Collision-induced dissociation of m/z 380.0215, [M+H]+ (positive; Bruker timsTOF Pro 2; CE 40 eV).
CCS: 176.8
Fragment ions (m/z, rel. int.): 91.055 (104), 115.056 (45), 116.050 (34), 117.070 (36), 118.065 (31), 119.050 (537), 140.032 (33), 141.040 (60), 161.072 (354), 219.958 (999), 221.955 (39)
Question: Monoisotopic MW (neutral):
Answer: 379.0132
Question: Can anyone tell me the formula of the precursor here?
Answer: C16H13BrF2N3O+
Question: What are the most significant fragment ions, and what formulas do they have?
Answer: 219.958 C7H5BrF2N+; 161.072 C9H9N2O+; 141.040 C7H5F2N+
Question: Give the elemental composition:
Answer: C16H12BrF2N3O
Question: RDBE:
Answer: 11
Question: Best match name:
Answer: 2-bromo-4,6-difluoro-N-{[5-(2-methylphenyl)-1,3,4-oxadiazol-2-yl]methyl}aniline
Question: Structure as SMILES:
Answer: Brc1cc(F)cc(F)c1NCc1nnc(-c2ccccc2C)o1
